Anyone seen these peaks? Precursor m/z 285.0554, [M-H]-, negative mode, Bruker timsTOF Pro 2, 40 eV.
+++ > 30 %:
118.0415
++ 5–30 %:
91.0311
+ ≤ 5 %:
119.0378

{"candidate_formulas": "C7H10F4N6S (+1.0 ppm), C14H11ClN4O (+1.9 ppm), C10H17Cl2FN2O2 (-8.5 ppm); 54 CHNOPSFCl formulas within 10 ppm", "formula": "C14H11ClN4O", "precursor_ion": "C14H10ClN4O-", "fragments": "118.0415 C6H4N3-", "smiles": "O=C(Nc1ccc(C)c(Cl)c1)c1ccc2nncn2c1"}
